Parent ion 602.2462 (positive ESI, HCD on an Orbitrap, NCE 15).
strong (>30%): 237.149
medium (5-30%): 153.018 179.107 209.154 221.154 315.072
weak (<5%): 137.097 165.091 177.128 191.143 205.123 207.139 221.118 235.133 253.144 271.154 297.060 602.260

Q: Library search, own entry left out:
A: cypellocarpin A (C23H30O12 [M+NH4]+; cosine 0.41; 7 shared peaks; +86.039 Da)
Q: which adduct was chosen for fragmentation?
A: [M+NH4]+
Q: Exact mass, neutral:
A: 584.2105
Q: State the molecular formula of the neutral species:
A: C27H36O14
Q: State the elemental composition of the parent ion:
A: C27H40NO14+
Q: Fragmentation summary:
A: 315.072 C13H15O9+; 237.149 C14H21O3+; 221.154 C14H21O2+; 209.154 C13H21O2+; 179.107 C11H15O2+
Q: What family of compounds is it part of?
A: Benzenoids > Benzene and substituted derivatives > Benzoic acids and derivatives
Q: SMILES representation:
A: CC(C)(O)C=C1C(=O)C(C)(C)C(=O)C(C)(C)C1(O)OC1OC(COC(=O)c2cc(O)c(O)c(O)c2)C(O)C(O)C1O
